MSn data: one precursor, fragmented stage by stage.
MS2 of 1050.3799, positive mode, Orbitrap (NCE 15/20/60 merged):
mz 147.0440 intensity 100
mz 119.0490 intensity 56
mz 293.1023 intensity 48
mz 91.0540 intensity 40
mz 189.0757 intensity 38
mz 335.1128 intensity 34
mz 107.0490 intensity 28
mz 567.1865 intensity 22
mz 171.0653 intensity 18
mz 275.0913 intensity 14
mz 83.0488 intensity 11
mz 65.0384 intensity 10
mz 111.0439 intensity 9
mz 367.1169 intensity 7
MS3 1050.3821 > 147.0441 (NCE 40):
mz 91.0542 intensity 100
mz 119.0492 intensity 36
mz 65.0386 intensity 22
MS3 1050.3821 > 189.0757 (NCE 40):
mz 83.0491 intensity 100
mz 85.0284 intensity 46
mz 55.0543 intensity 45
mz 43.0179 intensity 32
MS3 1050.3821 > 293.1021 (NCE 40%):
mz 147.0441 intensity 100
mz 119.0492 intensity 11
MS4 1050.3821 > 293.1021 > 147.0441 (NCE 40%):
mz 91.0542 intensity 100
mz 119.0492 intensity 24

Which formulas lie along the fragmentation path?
C49H64NO24+ -(C40H57NO22)-> C9H7O2+
C49H64NO24+ -(C41H51NO19)-> C8H13O5+
Q: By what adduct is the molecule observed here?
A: [M+NH4]+
Q: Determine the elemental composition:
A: C49H60O24
Q: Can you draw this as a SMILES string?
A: CC(=O)OC1C(C)OC(OC2C(C)OC(OC3C(C)OC(c4c(O)cc(OC5OC(CO)C(O)C5O)c(C(=O)CCc5ccc(O)cc5)c4O)C(O)C3O)C(O)C2OC(=O)C=Cc2ccc(O)cc2)C(O)C1O
